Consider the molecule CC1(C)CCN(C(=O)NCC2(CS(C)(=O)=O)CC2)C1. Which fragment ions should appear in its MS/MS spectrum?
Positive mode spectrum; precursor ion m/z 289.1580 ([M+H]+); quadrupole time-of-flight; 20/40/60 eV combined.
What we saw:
(83.0862 13) / (84.0813 5) / (100.1127 24) / (126.0922 53) / (143.1184 6) / (147.0484 5) / (209.1655 5) / (289.1585 100)
CCS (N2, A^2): 167.2
